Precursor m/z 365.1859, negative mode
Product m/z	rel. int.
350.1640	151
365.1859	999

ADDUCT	[M-H]-
FORMULA	C22H26N2O3
FRAGMENTS	350.1640 C21H22N2O3-
GROUPS	amide; lactam; methoxy; benzene ring
SMILES	COc1ccc(NC(=O)c2ccc(C(C)(C)C)cc2)cc1N1CCCC1=O
INSTRUMENT	Orbitrap ID-X
COLLISION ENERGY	NCE 20%
